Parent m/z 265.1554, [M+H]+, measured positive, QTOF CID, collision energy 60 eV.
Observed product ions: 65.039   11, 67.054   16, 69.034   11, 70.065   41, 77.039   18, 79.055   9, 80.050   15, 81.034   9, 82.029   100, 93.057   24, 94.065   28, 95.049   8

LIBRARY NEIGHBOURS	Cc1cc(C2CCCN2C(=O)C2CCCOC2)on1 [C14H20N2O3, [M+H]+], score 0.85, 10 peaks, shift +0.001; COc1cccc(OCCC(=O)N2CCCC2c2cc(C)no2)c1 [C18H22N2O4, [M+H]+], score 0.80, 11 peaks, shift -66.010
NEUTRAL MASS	264.1474
FORMULA	C14H20N2O3
FRAGMENTS	94.065 C6H8N+, 82.029 C4H4NO+, 70.065 C4H8N+
DIAGNOSTIC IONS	70.065 = pyrrolinium (proline/pyrrolidine immonium)
SMILES	Cc1cc(C2CCCN2C(=O)C2CCOC2C)on1
